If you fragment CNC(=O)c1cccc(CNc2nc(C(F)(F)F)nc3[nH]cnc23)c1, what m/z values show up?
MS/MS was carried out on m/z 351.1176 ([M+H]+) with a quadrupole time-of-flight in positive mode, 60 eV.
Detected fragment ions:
91.055:999 119.050:802[C8H7O+] 120.081:437[C8H10N+] 216.049:327[C7H5F3N5+] 137.040:325 148.076:307[C9H10NO+] 187.023:288[C6H2F3N4+] 196.043:256[C7H4F2N5+] 90.047:183 207.067:171[C12H7N4+] 252.069:163 180.057:150 77.039:142 89.039:138[C7H5+] 206.058:117 109.046:106 225.056:97 118.042:90 196.075:89 153.045:85
Ion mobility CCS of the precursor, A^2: 173.1
